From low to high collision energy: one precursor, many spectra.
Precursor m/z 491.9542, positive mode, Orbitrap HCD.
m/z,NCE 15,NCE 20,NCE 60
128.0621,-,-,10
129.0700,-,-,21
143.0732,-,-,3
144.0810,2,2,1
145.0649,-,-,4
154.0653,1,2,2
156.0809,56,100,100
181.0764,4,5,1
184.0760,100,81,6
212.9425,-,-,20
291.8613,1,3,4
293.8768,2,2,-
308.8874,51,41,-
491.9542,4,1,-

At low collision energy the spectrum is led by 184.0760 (C12H10NO+); at high energy, 156.0809 (C11H10N+) takes over.
Adduct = [M+H]+
Fragments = 308.8874 C7H7Br2N2O2+, 212.9425 C7H4BrNO2+, 184.0760 C12H10NO+, 156.0809 C11H10N+, 129.0700 C10H9+
Formula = C19H15Br2N3O3
Class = Naphthalenes
Smiles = O=C(CNc1ccc2ccccc2c1)NN=Cc1cc(Br)c(O)c(Br)c1O
